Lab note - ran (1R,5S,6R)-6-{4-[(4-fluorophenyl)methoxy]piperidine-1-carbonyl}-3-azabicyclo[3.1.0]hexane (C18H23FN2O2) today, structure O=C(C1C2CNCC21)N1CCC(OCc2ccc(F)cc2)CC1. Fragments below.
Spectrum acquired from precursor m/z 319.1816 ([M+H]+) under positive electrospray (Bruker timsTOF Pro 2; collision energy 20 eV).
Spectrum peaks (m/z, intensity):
m/z	int
319.182	1.00
210.129	0.57
109.045	0.32
82.066	0.17
110.061	0.16
84.081	0.09
290.156	0.07
100.077	0.04
218.098	0.04
302.156	0.04
192.119	0.03
Collision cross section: 178.6
